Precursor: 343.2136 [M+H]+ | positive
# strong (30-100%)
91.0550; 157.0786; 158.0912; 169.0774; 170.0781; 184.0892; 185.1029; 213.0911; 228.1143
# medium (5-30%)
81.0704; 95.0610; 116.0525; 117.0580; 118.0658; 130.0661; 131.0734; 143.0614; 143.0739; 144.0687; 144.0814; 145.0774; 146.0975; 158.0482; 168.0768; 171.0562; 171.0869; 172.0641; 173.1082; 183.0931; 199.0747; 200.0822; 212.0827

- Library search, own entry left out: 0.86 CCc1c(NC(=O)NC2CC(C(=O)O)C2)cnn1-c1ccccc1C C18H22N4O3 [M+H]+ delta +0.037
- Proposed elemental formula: C19H26N4O2
- Ring/double-bond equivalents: 9
- functional_groups: alcohol, urea, benzene ring, pyrazole
- SMILES: CCc1c(NC(=O)NC2CCCCC2O)cnn1-c1ccccc1C
- MS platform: Bruker timsTOF Pro 2
- CE: 60 eV
- Collision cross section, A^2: 187.6
